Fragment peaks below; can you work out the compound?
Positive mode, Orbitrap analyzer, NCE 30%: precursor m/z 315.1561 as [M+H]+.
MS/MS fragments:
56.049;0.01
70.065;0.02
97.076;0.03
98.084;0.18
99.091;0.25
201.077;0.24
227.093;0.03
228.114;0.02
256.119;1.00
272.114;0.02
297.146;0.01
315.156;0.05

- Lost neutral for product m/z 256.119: C2H5NO
- Empirical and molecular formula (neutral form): C15H18N6O2
- Identify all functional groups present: amide; tertiary amine; benzene ring; piperazine
- Report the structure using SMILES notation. N1(C(=O)c2nnc3ccccc3n2)CCN(CC(=O)NC)CC1
